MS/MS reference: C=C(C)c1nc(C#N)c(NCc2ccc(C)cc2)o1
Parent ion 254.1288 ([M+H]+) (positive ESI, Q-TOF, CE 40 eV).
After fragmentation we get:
77.039 (10), 79.055 (14), 103.055 (9), 105.071 (100)
